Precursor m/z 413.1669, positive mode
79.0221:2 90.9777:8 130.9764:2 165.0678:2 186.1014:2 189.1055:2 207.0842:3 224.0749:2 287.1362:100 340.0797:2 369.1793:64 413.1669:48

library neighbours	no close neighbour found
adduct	[M+Na]+
neutral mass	390.1791
formula	C20H26N2O6
precursor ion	C20H26N2NaO6+
fragments	369.1793 C19H26N2NaO4+, 287.1362 C14H20N2NaO3+, 90.9777 C3NaO2+
smiles	COc1ccc(C(=O)N2CCC(NC(=O)C3(C(=O)O)CCC3)CC2)c(OC)c1
instrument	Bruker timsTOF Pro 2
collision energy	stepped 20/40/60 eV
ccs	193.5
